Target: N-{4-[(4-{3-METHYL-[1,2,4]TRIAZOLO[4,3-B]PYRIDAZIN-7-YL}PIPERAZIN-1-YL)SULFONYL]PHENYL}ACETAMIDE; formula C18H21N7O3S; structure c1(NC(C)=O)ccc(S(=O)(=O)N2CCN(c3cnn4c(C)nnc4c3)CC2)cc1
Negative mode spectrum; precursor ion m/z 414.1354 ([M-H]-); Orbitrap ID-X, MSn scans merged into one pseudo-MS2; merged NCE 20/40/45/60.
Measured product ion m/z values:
50.0035;0.10
65.0144;0.08
77.0145;0.11
78.0349;0.22
92.0504;0.07 C6H6N-
106.0299;0.17
120.0442;0.84 C5H4N4-
121.0520;0.25 C5H5N4-
133.0527;0.26 C6H5N4-
134.0248;0.90
147.0675;1.00 C7H7N4-
149.0478;0.17
171.0232;0.26 C6H7N2O2S-
174.0780;0.16
372.1241;0.08 C16H18N7O2S-
414.1355;0.27 C18H20N7O3S-
